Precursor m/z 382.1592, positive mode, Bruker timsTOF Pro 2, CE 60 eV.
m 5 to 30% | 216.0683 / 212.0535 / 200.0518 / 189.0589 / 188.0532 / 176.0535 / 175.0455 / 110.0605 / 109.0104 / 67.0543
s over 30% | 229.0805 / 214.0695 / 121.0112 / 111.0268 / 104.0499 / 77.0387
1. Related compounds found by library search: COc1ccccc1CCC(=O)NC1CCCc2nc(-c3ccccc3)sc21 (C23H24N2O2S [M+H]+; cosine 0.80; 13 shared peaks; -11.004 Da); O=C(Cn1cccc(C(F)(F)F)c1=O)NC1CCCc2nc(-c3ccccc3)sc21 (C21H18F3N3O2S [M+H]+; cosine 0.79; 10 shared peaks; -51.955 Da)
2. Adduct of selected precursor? [M+H]+
3. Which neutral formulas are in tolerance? C21H20F5N (+0.9 ppm), C16H18F3N7O (-1.5 ppm), C21H23N3O2S (+2.2 ppm), C14H26ClFN5O2P (+5.9 ppm), C15H28NO8P (-8.7 ppm); 90 CHNOPSFCl formulas within 10 ppm
4. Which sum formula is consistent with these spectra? C21H23N3O2S
5. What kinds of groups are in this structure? amide, benzene ring, thiazole
6. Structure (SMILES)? Cc1noc(C)c1CCC(=O)NC1CCCc2nc(-c3ccccc3)sc21
